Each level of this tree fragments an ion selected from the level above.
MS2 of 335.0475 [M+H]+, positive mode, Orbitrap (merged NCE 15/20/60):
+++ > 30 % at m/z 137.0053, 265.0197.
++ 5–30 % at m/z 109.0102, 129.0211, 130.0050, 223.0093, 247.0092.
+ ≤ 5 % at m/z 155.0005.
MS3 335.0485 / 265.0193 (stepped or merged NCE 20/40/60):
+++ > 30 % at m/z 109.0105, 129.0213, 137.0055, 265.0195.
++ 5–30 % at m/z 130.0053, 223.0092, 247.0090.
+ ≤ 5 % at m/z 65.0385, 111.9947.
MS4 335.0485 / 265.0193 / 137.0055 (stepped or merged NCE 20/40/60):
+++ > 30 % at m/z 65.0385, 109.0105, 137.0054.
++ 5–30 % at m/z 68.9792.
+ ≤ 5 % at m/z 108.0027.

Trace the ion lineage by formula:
C13H12ClN6OS+, minus CH2N4 gives C12H10ClN2OS+, minus C5H5ClN2 gives C7H5OS+
Formula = C13H11ClN6OS
Smiles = O=C(CC(c1ccsc1)n1cnnn1)Nc1ccc(Cl)cn1
